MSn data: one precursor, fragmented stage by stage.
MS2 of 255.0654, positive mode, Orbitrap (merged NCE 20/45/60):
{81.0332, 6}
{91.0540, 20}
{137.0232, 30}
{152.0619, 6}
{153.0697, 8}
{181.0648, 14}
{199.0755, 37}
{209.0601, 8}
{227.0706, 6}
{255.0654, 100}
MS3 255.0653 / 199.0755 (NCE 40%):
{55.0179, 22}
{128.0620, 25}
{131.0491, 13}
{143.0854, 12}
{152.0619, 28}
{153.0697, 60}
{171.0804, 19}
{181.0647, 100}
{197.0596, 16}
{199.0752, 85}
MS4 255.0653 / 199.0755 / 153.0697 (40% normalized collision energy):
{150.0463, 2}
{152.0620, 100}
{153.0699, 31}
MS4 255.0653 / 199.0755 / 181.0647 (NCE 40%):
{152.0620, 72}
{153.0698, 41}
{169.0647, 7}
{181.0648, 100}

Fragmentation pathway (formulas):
C15H11O4+, minus C2O2 gives C13H11O2+, minus CH2O2 gives C12H9+
C15H11O4+, minus C2O2 gives C13H11O2+, minus H2O gives C13H9O+
1. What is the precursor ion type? [M+H]+
2. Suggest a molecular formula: C15H10O4
3. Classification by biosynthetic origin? Shikimates and Phenylpropanoids > Flavonoids > Aurones
4. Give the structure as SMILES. O=C1C(=Cc2ccc(O)cc2)Oc2cc(O)ccc21
5. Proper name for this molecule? Hispidol
6. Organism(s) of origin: Retama raetam, Glycine max
